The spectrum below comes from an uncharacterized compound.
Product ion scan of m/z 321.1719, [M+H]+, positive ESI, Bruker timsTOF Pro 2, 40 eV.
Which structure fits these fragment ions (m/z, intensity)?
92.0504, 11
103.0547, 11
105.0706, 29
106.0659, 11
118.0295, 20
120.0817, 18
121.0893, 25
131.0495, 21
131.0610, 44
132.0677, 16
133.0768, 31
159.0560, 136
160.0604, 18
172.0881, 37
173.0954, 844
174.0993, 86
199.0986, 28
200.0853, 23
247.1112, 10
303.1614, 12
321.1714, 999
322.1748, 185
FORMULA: C19H20N4O
SMILES: Cc1ccc(C)c(NC(=O)c2ccc(-n3nc(C)nc3C)cc2)c1
NAME: 4-(3,5-dimethyl-1H-1,2,4-triazol-1-yl)-N-(2,5-dimethylphenyl)benzamide
